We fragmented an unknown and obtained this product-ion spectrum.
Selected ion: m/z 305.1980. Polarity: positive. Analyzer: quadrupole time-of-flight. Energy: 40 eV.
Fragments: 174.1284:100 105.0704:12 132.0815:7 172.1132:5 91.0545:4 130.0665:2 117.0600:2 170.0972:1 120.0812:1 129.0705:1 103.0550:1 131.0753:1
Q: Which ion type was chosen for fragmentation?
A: [M+H]+
Q: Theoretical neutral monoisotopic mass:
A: 304.1899
Q: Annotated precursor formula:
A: C16H25N4O2+
Q: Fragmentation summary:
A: 174.1284 C12H16N+, 172.1132 C12H14N+, 132.0815 C9H10N+, 105.0704 C8H9+, 91.0545 C7H7+
Q: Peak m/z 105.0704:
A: C8H9+
Q: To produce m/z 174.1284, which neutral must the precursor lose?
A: C4H9N3O2
Q: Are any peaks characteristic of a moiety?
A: 91.0545 = benzyl/tropylium
Q: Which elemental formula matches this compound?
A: C16H24N4O2
Q: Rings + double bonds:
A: 7
Q: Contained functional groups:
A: amide; secondary amine; tertiary amine; urea; benzene ring; pyrrolidine
Q: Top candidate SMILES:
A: CNC(=O)NC(=O)CNC(CN1CCCC1)c1ccccc1
